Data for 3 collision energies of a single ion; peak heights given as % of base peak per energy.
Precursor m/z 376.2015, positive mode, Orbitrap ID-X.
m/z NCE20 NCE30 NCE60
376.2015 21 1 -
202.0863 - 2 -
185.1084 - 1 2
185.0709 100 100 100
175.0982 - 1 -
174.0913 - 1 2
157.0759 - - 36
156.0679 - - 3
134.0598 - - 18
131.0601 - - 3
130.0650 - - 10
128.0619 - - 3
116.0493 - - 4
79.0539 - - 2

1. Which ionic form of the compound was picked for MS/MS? [M+H]+
2. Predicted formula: C23H25N3O2
3. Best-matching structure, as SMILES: Cc1ccn(-c2ccc(C(=O)N3CCC(COc4ccccc4)CC3)cc2)n1
